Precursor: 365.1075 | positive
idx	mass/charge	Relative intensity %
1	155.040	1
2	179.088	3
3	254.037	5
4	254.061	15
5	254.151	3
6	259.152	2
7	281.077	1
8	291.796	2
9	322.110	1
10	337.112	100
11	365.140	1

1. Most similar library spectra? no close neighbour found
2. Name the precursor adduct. [M+H-NH3]+
3. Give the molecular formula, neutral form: C19H19N5O2S
4. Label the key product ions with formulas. 337.112 C18H17N4OS+
5. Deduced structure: NC(=O)C1CCCCN1C(=O)c1nc(-c2cccs2)n(-c2ccccc2)n1
6. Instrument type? Bruker timsTOF Pro 2
7. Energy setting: 20 eV
8. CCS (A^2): 192.1
